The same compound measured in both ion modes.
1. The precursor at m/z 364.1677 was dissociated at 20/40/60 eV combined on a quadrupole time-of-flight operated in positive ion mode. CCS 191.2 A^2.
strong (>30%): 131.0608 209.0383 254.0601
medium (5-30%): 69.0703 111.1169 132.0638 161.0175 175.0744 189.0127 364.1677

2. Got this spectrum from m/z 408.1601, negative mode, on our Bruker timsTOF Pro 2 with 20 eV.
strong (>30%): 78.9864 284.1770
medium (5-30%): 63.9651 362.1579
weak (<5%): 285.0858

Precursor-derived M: 363.1604 from 364.1677 as [M+H]+; 363.1619 from 408.1601 as [M+HCOO]-.
Which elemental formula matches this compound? C18H25N3O3S. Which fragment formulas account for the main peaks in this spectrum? from the [M+HCOO]- precursor, 362.1579 C18H24N3O3S-; 284.1770 C17H22N3O-; 78.9864 CH3O2S-. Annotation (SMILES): CS(=O)(=O)N(CC(=O)NC1CCCCCCC1)c1cccc(C#N)c1.
